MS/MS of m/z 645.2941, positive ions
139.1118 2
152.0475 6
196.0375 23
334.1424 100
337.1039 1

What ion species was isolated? [2M+Na]+
Molecular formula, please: C19H21NO3
Top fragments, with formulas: 334.1424 C19H21NNaO3+, 196.0375 C10H7NNaO2+, 152.0475 C9H7NNa+
Which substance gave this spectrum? 8,8-dimethyl-2-oxabicyclo[4.2.0]octan-7-yl isoquinoline-1-carboxylate
Suggested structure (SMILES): CC1(C)C2OCCCC2C1OC(=O)c1nccc2ccccc12
Instrument: Bruker timsTOF Pro 2
Which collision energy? stepped 20/40/60 eV
Collision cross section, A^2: 252.3
